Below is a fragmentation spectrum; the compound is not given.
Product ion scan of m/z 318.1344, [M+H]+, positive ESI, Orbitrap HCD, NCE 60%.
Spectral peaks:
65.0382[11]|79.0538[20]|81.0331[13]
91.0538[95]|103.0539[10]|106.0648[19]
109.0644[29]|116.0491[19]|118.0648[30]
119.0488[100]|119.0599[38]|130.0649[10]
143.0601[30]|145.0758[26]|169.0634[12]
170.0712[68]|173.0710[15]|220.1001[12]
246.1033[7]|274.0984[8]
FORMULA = C18H15N5O
SMILES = Cc1ccc(-c2oncc2-c2nnnn2-c2ccc(C)cc2)cc1
